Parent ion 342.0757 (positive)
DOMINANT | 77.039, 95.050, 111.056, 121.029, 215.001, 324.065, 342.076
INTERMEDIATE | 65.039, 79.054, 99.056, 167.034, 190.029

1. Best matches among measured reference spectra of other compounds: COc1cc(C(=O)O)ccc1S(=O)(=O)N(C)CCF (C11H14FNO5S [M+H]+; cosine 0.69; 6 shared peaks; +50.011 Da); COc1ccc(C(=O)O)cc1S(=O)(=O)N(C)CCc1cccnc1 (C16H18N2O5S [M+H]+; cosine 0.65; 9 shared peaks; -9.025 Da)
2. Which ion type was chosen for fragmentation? [M+H]+
3. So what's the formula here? C13H15N3O6S
4. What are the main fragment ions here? 324.065 C13H14N3O5S+; 215.001 C8H7O5S+; 121.029 C7H5O2+; 111.056 C5H7N2O+; 77.039 C6H5+
5. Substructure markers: 77.039 = phenyl
6. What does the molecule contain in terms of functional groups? carboxylic acid; methoxy; sulfonamide; benzene ring
7. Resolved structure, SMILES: COc1cc(C(=O)O)ccc1S(=O)(=O)NCCc1nc(C)no1
8. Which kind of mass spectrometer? Bruker timsTOF Pro 2
9. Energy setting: stepped 20/40/60 eV
10. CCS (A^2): 176.7
